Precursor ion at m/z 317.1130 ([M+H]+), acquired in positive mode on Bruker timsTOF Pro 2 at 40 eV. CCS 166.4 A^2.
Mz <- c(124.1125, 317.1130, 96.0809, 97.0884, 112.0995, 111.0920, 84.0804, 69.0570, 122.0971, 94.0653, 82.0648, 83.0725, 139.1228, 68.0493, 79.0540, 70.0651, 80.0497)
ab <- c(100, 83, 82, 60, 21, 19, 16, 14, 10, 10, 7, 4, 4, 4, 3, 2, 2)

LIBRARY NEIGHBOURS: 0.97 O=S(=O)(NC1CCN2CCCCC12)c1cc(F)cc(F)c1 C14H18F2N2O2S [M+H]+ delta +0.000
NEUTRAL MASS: 316.1057
FORMULA: C14H18F2N2O2S
PRECURSOR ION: C14H19F2N2O2S+
GROUPS: tertiary amine; sulfonamide; benzene ring; piperidine; pyrrolidine; aryl fluoride
NAME: 2,5-difluoro-N-(octahydroindolizin-1-yl)benzene-1-sulfonamide
SMILES: O=S(=O)(NC1CCN2CCCCC12)c1cc(F)ccc1F
